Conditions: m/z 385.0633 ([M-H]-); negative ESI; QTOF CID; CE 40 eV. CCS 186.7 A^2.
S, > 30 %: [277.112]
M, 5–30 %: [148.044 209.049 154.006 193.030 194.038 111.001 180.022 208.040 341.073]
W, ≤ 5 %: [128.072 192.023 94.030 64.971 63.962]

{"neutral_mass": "386.0703", "precursor_ion": "C16H18ClN2O5S-", "fragments": "194.038 C10H9ClNO-; 180.022 C9H7ClNO-; 154.006 C7H5ClNO-; 148.044 C5H10NO2S-; 111.001 C6H4Cl-", "formula": "C16H19ClN2O5S", "rdbe": "8", "groups": "carboxylic acid, amide, sulfonamide, benzene ring, piperidine, aryl chloride", "smiles": "O=C(O)C1CCCN(S(=O)(=O)C2CN(C(=O)c3cccc(Cl)c3)C2)C1"}
